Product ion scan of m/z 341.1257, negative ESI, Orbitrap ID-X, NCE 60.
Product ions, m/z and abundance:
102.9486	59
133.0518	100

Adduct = [M-H]-
Formula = C17H18N4O4
